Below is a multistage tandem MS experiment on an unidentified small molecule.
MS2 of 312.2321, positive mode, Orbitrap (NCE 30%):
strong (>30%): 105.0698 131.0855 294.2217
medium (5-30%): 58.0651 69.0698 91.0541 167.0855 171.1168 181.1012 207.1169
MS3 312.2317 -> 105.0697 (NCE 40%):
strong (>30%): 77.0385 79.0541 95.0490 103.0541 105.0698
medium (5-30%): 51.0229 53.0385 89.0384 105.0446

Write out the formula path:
C21H30NO+ -(C13H21NO)-> C8H9+
ADDUCT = [M+H]+
FORMULA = C21H29NO
SMILES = CN(C)CCCC(C)(O)C(Cc1ccccc1)c1ccccc1
